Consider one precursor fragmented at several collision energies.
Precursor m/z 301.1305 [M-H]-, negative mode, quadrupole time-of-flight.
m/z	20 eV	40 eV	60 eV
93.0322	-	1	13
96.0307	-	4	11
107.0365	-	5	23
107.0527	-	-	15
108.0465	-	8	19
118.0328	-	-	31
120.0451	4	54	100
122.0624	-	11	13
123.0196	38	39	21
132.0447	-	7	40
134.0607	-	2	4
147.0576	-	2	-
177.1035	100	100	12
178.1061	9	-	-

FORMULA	C15H18N4O3
SMILES	Cc1cc(NC(=O)N2CCN(c3cccc(O)c3)CC2)no1
